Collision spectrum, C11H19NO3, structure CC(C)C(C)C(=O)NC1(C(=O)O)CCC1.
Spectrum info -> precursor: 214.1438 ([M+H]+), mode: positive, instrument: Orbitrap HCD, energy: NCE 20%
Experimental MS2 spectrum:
# Peak m/z | Height
71.085 | 100
116.070 | 45
70.065 | 38
43.054 | 5
99.080 | 4
41.038 | 3
